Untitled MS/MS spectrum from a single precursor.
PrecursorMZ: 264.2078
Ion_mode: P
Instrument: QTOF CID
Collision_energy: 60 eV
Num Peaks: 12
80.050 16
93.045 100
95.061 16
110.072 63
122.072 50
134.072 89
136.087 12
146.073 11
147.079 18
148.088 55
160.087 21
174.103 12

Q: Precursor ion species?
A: [M+H]+
Q: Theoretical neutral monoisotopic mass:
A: 263.1998
Q: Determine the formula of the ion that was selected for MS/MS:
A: C15H26N3O+
Q: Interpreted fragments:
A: 160.087 C9H10N3+; 148.088 C8H10N3+; 134.072 C7H8N3+; 122.072 C6H8N3+; 110.072 C5H8N3+; 95.061 C5H7N2+; 93.045 C5H5N2+; 80.050 C5H6N+
Q: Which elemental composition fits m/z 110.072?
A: C5H8N3+
Q: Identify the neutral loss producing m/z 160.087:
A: C6H16O
Q: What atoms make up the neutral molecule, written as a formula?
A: C15H25N3O
Q: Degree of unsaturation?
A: 5
Q: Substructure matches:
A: alcohol; aniline nitrogen; piperidine; pyrimidine
Q: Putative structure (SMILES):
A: Cc1ccnc(N2CC(C(C)(C)C)CCC2CO)n1
Q: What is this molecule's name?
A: [5-tert-butyl-1-(4-methylpyrimidin-2-yl)piperidin-2-yl]methanol
